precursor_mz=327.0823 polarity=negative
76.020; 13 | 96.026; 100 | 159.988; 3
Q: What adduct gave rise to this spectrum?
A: [M-H]-
Q: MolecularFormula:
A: C14H17FN2O4S
Q: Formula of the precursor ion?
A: C14H16FN2O4S-
Q: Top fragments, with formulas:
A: 96.026 C5H3FN-; 76.020 C5H2N-
Q: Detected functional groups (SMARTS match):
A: carboxylic acid; sulfonamide; pyridine; pyrrolidine; aryl fluoride
Q: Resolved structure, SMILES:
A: O=C(O)C1CC2CCCCC2N1S(=O)(=O)c1cncc(F)c1
Q: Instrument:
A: Bruker timsTOF Pro 2
Q: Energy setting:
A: 60 eV
Q: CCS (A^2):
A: 168.5
